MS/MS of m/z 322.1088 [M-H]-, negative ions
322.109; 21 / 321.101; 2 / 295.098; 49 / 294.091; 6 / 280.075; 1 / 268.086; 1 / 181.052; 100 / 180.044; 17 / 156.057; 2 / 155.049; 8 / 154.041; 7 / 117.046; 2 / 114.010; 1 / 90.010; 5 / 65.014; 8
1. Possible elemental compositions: C12H23ClN3O3P (-1.5 ppm), C11H21N3O6S (+3.0 ppm), C20H13N5 (-3.2 ppm); 21 CHNOPSFCl formulas within 5 ppm
2. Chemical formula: C20H13N5
3. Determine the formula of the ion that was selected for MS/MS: C20H12N5-
4. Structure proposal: Cc1ccc(-c2c(C#N)c(N)n3c(nc4ccccc43)c2C#N)cc1
5. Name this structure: iFSP1
6. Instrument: Orbitrap ID-X
7. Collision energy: NCE 60%
